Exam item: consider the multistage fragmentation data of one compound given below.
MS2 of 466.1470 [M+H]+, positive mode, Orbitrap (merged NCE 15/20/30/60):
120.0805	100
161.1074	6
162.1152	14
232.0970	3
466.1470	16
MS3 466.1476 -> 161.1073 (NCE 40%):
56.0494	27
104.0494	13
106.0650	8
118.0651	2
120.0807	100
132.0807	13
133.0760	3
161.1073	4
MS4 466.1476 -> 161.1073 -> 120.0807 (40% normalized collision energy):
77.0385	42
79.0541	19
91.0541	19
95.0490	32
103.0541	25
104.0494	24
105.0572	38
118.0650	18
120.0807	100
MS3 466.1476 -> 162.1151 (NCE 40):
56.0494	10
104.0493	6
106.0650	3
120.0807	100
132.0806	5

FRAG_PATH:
C21H28N3O5S2+ -(C11H15NO5S2)-> C10H13N2+ -(C2H3N)-> C8H10N+
C21H28N3O5S2+ -(C11H14NO5S2)-> C10H14N2+
From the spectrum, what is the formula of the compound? C21H27N3O5S2
Structure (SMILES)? COc1ccc(N2CCCCS2(=O)=O)cc1S(=O)(=O)N1CCN(c2ccccc2)CC1
Assigned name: 4-(1,1-dioxido-1,2-thiazinan-2-yl)-2-[(4-phenyl-1-piperazinyl)sulfonyl]phenyl methyl ether
